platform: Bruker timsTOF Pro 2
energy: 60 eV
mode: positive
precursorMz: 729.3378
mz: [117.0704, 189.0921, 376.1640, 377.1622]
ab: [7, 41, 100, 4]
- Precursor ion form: [2M+Na]+
- What's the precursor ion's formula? C40H46N6NaO6+
- Formula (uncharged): C20H23N3O3
- Which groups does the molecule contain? amide; benzene ring; pyrazole
- Give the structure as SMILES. Cn1cc(C2CC2C(=O)NC(c2ccc3c(c2)OCCO3)C2CC2)cn1
